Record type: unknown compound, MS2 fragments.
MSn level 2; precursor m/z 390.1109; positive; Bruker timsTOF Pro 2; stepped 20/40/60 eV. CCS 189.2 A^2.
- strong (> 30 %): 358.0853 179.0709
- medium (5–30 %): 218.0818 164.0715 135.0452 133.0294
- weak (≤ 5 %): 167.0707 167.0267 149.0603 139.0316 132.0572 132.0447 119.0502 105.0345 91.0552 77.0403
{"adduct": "[M+H]+", "neutral_mass": "389.1030", "neutral_losses": "CH4O (methanol) to 358.0853", "formula": "C20H20ClNO5", "rdbe": "11", "groups": "ester, amide, methoxy, benzene ring, aryl chloride", "smiles": "COC(=O)c1cc(CNC(=O)C2COc3ccc(Cl)cc3C2)ccc1OC"}
